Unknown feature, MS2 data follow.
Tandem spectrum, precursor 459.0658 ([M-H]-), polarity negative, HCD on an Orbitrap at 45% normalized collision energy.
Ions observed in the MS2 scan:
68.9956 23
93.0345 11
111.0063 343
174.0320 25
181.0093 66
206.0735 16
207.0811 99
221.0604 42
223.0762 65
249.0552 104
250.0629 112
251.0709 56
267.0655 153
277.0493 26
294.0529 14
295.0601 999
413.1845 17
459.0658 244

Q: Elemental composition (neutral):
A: C21H14F6O5
Q: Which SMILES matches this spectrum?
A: C(F)(F)(F)C(C)(OC(=O)c1ccc(Cc2c(O)c3ccccc3oc2=O)cc1)C(F)(F)F
Q: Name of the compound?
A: Tecarfarin
